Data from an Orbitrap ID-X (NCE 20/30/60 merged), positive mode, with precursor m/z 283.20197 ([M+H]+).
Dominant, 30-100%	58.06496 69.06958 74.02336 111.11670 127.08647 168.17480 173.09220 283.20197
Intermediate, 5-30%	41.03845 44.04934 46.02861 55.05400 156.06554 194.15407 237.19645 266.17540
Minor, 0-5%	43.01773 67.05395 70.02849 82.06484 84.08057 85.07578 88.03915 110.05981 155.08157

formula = C15H26N2O3
smiles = CCC1CCC(N(C(=O)CC(N)C(=O)O)C2CC2)CC1
